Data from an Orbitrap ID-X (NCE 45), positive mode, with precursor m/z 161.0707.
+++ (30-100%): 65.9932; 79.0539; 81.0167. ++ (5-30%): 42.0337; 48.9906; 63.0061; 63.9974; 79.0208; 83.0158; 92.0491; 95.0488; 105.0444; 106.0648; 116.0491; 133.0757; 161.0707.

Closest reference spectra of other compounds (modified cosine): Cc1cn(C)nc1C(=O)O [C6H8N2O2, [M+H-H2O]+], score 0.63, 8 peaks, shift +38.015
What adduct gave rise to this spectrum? [M+H-H2O]+
Candidate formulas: C9H10N2O2 (-1.3 ppm), C4H11ClN6 (+3.5 ppm)
Proposed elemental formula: C9H10N2O2
Which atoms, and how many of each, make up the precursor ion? C9H9N2O+
MS2 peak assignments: 133.0757 C8H9N2+, 116.0491 C8H6N+, 106.0648 C7H8N+, 105.0444 C6H5N2+, 92.0491 C6H6N+
Groups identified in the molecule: carboxylic acid; pyridine
Canonical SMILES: Nc1ncc2c(c1C(=O)O)CCC2
